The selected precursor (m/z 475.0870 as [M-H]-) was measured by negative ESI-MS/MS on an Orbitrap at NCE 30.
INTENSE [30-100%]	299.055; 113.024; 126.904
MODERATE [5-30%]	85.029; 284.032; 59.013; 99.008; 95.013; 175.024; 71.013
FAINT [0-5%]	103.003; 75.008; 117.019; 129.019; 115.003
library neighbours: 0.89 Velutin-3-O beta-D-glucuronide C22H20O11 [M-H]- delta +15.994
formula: C22H20O12
fragments: 299.055 C16H11O6-; 284.032 C15H8O6-; 113.024 C5H5O3-; 85.029 C4H5O2-; 59.013 C2H3O2-
neutral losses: C6H8O6 (an anhydro-hexuronic acid) to 299.055
rdbe: 13
class: Phenylpropanoids and polyketides > Flavonoids > Flavonoid glycosides
name: DiosMetin 7-O-beta-D-Glucuronide
smiles: COc1ccc(-c2cc(=O)c3c(O)cc(OC4OC(C(=O)O)C(O)C(O)C4O)cc3o2)cc1O
